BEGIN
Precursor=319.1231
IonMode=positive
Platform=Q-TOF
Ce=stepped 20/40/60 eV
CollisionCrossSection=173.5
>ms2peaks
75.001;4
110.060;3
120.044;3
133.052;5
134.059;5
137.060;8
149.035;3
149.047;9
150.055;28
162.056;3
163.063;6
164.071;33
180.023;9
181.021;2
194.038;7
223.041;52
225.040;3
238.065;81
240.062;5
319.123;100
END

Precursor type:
[M+H]+
Molecule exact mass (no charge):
318.1150
Neutral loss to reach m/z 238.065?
C5H7N
Top-ranked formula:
C15H18N4O2S
Annotated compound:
4-{[5-(2,4-dimethoxyphenyl)-4H-1,2,4-triazol-3-yl]sulfanyl}pentanenitrile
Annotated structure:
COc1ccc(-c2nnc(SC(C)CCC#N)[nH]2)c(OC)c1
